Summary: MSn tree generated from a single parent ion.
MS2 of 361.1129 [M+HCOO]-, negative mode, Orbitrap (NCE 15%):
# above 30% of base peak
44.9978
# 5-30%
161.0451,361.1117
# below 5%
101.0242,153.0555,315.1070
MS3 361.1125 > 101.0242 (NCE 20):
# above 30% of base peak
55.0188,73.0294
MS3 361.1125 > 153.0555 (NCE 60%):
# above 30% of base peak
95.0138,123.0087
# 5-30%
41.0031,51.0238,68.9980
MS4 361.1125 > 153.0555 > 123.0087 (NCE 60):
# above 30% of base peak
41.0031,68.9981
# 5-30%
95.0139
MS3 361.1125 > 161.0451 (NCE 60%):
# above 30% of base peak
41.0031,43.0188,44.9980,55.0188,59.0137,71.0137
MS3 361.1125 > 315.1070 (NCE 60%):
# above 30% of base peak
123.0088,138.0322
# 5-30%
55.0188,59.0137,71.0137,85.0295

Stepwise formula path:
C15H21O10- -(C11H16O7)-> C4H5O3-
C15H21O10- -(C7H12O7)-> C8H9O3- -(C2H6)-> C6H3O3-
C15H21O10- -(C9H12O5)-> C6H9O5-
C15H21O10- -(CH2O2)-> C14H19O8-
formula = C14H20O8
class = Carbohydrates and carbohydrate conjugates
smiles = COc1ccc(OC2OC(CO)C(O)C(O)C2O)cc1OC
name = 3,4-Dimethoxyphenyl beta-D-glucoside
